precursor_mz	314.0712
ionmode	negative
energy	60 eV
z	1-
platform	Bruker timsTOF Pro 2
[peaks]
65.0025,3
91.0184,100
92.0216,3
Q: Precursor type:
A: [M-H]-
Q: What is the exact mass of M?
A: 315.0777
Q: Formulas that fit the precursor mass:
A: C9H14ClN9S (+1.1 ppm), C13H17NO6S (+2.6 ppm), C10H16ClF2N3O4 (-4.0 ppm), C10H14F4N3O2P (+7.9 ppm); 54 CHNOPSFCl formulas within 10 ppm
Q: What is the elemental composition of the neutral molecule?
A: C13H17NO6S
Q: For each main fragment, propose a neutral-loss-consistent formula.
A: 91.0184 C6H3O-
Q: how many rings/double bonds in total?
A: 6
Q: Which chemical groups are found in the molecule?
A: carboxylic acid; sulfonamide; benzene ring
Q: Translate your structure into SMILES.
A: CCC(C)N(CC(=O)O)S(=O)(=O)c1cccc2c1OCO2
